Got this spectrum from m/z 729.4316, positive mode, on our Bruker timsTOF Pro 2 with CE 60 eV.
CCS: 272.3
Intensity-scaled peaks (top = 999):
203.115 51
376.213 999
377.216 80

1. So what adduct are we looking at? [2M+Na]+
2. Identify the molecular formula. C20H27N5O
3. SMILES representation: O=C(c1ccc(N2CCCCCC2)nc1)N1CCCC(c2ccn[nH]2)C1
